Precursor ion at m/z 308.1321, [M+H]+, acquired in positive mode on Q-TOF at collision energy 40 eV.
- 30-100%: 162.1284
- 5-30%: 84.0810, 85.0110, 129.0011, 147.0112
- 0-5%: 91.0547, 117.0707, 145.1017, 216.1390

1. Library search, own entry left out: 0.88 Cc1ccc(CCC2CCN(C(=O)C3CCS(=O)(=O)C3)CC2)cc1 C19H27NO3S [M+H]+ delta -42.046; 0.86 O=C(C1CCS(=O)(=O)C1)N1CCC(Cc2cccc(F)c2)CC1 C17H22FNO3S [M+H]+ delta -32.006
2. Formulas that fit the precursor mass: C10H20F3NO6 (+1.8 ppm), C16H21NO3S (+2.0 ppm), C14H23F2NS2 (+2.7 ppm), C13H25NO3S2 (-9.0 ppm); 32 CHNOPSFCl formulas within 10 ppm
3. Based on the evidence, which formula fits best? C16H21NO3S
4. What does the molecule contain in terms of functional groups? amide, sulfone, benzene ring, piperidine
5. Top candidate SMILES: O=C(C1CCS(=O)(=O)C1)N1CCC(c2ccccc2)CC1
